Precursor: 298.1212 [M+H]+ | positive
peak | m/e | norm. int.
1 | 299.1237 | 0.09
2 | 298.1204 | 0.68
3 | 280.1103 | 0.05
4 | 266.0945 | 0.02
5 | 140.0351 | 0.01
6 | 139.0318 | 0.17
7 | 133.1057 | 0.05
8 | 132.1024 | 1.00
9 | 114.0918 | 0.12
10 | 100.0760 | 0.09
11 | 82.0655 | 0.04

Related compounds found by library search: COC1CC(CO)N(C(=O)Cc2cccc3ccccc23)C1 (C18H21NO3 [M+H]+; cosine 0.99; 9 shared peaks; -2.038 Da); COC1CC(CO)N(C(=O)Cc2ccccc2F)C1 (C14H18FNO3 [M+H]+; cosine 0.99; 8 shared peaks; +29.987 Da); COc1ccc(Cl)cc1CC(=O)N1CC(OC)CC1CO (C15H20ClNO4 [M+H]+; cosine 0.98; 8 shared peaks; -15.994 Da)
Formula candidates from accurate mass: C11H21FNO5P (-0.7 ppm), C15H20ClNO3 (+2.5 ppm), C14H20NO4P (+3.1 ppm), C10H20FN3O4S (-6.5 ppm); 32 CHNOPSFCl formulas within 10 ppm
Formula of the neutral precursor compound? C15H20ClNO3
Elucidated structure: COC1CC(CO)N(C(=O)Cc2cccc(C)c2Cl)C1
Molecule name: 2-(2-chloro-3-methylphenyl)-1-[(2S,4R)-2-(hydroxymethyl)-4-methoxypyrrolidin-1-yl]ethan-1-one
Which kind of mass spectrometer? Bruker timsTOF Pro 2
Energy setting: 20 eV
CCS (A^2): 165.0
